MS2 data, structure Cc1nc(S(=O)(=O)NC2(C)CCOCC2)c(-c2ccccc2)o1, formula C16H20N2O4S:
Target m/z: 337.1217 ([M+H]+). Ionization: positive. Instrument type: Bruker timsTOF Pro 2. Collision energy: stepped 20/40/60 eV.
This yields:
M 5-30%: 116.050,118.050,214.133,265.070,152.031
S 30-100%: 119.060,222.024
CCS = 252.1
